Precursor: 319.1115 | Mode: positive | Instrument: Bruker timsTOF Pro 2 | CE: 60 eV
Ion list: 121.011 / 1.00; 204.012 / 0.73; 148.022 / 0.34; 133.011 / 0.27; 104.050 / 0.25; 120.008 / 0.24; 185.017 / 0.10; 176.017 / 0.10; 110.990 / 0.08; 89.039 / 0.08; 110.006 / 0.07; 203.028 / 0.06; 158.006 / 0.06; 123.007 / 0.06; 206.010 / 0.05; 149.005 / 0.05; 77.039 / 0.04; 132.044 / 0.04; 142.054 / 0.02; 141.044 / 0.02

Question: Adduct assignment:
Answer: [M+H]+
Question: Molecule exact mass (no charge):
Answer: 318.1038
Question: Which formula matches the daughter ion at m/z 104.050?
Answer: C7H6N+
Question: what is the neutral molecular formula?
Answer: C16H18N2O3S
Question: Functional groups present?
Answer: amide, pyridine, thiophene
Question: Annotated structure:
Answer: O=C(NCC1CCCOC1)c1ccc(-c2cccs2)[nH]c1=O
